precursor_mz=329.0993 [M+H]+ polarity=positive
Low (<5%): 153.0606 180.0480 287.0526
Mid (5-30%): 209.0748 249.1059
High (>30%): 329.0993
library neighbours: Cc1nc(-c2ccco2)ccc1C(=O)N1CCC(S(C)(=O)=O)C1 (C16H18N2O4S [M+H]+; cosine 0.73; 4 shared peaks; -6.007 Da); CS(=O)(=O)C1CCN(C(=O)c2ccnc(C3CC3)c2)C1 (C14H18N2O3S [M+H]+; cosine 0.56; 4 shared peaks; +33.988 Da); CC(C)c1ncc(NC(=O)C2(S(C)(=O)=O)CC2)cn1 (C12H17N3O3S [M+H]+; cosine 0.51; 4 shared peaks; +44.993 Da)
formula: C14H20N2O3S2
groups: amide; sulfone; pyrrolidine; thiazole
name: 2-(cyclopropylmethyl)-5-(3-methanesulfonylpyrrolidine-1-carbonyl)-4-methyl-1,3-thiazole
smiles: Cc1nc(CC2CC2)sc1C(=O)N1CCC(S(C)(=O)=O)C1
instrument: Orbitrap ID-X
collision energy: NCE 20%
